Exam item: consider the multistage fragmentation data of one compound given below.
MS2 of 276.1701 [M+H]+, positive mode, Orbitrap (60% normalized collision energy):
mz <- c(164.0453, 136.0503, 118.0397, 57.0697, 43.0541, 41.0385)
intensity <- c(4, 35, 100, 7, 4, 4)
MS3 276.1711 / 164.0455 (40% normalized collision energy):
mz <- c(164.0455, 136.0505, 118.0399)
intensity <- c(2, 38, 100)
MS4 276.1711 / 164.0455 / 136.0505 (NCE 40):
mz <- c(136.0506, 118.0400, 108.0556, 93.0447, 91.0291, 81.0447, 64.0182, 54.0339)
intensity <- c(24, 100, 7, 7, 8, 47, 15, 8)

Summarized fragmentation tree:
C15H22N3O2+, minus C8H16 gives C7H6N3O2+, minus CO gives C6H6N3O+
Question: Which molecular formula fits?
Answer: C15H21N3O2
Question: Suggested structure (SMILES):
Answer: CCCCC(CC)COC(=O)c1ncnc2[nH]ccc12
